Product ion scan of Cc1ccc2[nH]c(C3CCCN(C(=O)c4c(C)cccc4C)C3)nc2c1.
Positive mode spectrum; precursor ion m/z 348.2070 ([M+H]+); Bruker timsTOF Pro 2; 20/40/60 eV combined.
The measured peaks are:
77.0386 87 C6H5+; 79.0543 108; 103.0544 73 C8H7+; 105.0701 672 C8H9+; 133.0653 1000 C9H9O+; 156.1390 53; 201.1280 77 C14H17O+; 348.2077 764 C22H26N3O+
